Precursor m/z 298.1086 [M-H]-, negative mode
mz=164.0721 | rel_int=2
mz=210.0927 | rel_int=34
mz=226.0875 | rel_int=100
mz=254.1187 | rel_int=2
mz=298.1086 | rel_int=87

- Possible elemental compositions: C17H17NO4 (+0.4 ppm), C15H19F2NOS (+1.1 ppm), C14H18FNO5 (-3.4 ppm), C12H26ClNOS2 (+4.8 ppm); 17 CHNOPSFCl formulas within 5 ppm
- What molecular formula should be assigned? C17H17NO4
- Elemental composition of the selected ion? C17H16NO4-
- Which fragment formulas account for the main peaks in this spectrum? 226.0875 C14H12NO2-; 210.0927 C14H12NO-
- SMILES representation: CCOc1ccc(C(=O)NCc2cccc(C(=O)O)c2)cc1
- Instrument: Orbitrap ID-X
- Collision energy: NCE 20%
